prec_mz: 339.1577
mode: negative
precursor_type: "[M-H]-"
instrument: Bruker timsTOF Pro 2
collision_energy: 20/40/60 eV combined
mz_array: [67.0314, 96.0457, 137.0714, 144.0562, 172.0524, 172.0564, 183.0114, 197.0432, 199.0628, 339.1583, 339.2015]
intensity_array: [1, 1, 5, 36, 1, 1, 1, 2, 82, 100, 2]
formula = C17H20N6O2
rdbe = 11
smiles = O=C1CC2(CCN(C(=O)NCc3ccnc(-n4cccn4)c3)C2)CN1
